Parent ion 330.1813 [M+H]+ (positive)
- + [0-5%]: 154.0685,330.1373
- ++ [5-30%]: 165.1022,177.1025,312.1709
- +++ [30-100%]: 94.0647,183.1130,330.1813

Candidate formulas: C18H23N3O3 (+0.2 ppm), C15H27ClF3NO (+2.1 ppm), C12H29Cl2N5O (-2.7 ppm), C13H23F4N3O2 (+4.2 ppm); 18 CHNOPSFCl formulas within 5 ppm. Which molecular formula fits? C18H23N3O3. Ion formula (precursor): C18H24N3O3+. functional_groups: amide, alcohol, pyridine, piperidine. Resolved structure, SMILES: Cc1noc(C)c1CC(=O)N1CCC(O)(Cc2ccncc2)CC1. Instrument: Orbitrap ID-X. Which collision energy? NCE 20%.
